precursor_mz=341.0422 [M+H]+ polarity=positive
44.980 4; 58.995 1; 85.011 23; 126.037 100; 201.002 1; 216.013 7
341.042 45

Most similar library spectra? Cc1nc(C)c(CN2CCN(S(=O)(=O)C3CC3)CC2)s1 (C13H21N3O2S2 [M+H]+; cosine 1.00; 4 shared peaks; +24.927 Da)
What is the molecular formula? C13H17BrN4S
What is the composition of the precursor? C13H18BrN4S+
Which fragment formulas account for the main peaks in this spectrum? 216.013 C7H11BrN3+; 126.037 C6H8NS+
Sum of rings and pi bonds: 7
Structure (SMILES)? Cc1nc(C)c(CN2CC(Cn3cc(Br)cn3)C2)s1
Name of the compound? 5-({3-[(4-bromo-1H-pyrazol-1-yl)methyl]azetidin-1-yl}methyl)-2,4-dimethyl-1,3-thiazole
Which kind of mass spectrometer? Orbitrap ID-X
Energy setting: stepped or merged NCE 20/30/60
